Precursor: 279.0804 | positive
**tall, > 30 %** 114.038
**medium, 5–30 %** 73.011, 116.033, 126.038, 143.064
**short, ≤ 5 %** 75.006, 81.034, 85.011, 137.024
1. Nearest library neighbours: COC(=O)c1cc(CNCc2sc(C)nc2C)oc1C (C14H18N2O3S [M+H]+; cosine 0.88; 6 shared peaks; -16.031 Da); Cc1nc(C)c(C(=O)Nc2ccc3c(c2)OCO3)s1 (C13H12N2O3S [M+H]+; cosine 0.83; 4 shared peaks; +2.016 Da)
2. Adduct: [M+H]+
3. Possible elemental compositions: C11H8F2N6O (+1.3 ppm), C13H14N2O3S (+2.2 ppm), C6H14F3N4O3P (-8.8 ppm); 42 CHNOPSFCl formulas within 10 ppm
4. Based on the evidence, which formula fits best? C13H14N2O3S
5. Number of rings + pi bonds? 8
6. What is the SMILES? Cc1nc(C)c(CNC(=O)c2c(O)cccc2O)s1
7. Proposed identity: N-[(2,4-dimethyl-1,3-thiazol-5-yl)methyl]-2,6-dihydroxybenzamide
8. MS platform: Bruker timsTOF Pro 2
9. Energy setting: 60 eV
10. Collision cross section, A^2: 165.6
